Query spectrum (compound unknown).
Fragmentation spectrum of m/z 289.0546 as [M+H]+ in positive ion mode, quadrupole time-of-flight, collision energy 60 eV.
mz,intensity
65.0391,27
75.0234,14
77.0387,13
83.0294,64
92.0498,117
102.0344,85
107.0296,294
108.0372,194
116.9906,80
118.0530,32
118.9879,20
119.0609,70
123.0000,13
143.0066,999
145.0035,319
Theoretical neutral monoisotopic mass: 288.0466
Parent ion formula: C15H11ClFN2O+
Major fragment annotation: 143.0066 C7H5ClF+, 108.0372 C7H5F+, 107.0296 C7H4F+
What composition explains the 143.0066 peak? C7H5ClF+
Precursor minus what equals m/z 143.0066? C8H6N2O
Chemical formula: C15H10ClFN2O
Rings/DBs: 11
Substructures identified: amide; nitrile; benzene ring; aryl fluoride; aryl chloride
Top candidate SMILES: N#Cc1cccc(NC(=O)Cc2c(F)cccc2Cl)c1
